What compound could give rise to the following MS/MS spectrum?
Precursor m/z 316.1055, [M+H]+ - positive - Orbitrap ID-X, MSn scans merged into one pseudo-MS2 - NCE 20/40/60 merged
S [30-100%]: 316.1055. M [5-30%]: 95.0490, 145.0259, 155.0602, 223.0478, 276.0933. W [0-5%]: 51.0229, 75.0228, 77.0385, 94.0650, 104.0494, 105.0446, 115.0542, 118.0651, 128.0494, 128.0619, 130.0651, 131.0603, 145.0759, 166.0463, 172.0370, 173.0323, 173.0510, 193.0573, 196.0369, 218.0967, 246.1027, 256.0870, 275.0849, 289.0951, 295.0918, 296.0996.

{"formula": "C17H12F3N3", "smiles": "c1ccccc1-c1ccc(Nc2cccc(C(F)(F)F)c2)nn1"}
